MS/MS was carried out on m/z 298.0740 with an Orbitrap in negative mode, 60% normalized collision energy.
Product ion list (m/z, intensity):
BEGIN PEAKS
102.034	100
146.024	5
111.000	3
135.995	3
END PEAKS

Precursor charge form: [M-H]-
Neutral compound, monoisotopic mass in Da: 299.0825
State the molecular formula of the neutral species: C16H14ClN3O
Translate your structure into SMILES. CNC(=O)c1cc(Cl)ccc1NCc1ccc(C#N)cc1
